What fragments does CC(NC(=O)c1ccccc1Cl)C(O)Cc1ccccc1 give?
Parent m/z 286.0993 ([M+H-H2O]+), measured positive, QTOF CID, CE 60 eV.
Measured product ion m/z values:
{"mz": [74.0150, 75.0229, 91.0546, 110.9997, 115.0544, 116.0623, 129.0704, 131.0860, 138.9951, 139.0063], "intensity": [7, 26, 82, 100, 9, 24, 7, 6, 31, 7], "ann": ["C6H2+", "C6H3+", "C7H7+", "C6H4Cl+", "C9H7+", "C9H8+", "C10H9+", "C10H11+", "C7H4ClO+", ""]}
CCS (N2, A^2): 163.3
